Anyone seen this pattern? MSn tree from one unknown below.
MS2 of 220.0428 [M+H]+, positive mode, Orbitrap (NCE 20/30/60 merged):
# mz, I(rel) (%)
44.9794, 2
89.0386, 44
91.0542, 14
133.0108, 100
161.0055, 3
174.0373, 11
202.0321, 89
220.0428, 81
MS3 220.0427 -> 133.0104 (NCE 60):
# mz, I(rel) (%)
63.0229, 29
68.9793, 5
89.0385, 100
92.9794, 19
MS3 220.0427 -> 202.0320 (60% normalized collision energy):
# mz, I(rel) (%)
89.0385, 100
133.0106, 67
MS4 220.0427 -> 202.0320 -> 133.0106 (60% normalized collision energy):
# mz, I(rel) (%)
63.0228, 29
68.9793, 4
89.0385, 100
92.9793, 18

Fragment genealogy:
C11H10NO2S+ -(H2O)-> C11H8NOS+
What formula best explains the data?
C11H9NO2S
Top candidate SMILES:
c1cccc(-c2nc(C)sc2C(=O)O)c1
